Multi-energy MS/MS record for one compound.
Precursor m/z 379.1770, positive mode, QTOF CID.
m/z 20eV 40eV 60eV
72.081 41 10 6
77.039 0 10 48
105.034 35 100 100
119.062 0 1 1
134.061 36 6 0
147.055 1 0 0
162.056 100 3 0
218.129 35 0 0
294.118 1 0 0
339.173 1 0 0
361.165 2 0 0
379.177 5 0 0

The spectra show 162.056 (C9H8NO2+) as the strongest signal at low energy, with 105.034 (C7H5O+) taking its place at high energy.
- How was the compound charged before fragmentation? [M+H]+
- Identify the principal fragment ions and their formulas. 218.129 C12H16N3O+, 162.056 C9H8NO2+, 134.061 C8H8NO+, 105.034 C7H5O+, 77.039 C6H5+, 72.081 C4H10N+
- Which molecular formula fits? C21H22N4O3
- State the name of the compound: N-[2-methyl-1-(3-phenyl-1,2,4-oxadiazol-5-yl)propyl]-2-(phenylformamido)acetamide
- Deduced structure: c1cccc(C(=O)NCC(=O)NC(c2nc(-c3ccccc3)no2)C(C)C)c1
